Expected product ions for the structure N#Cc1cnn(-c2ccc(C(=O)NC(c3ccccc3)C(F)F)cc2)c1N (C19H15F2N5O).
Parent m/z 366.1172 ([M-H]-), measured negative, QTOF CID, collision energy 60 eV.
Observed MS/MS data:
90.0091, 100 <C4N3->; 117.0313, 5; 117.0364, 7 <C8H5O->; 142.0408, 34; 162.0379, 3 <C9H5FNO->; 232.0886, 7
Collision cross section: 193.8
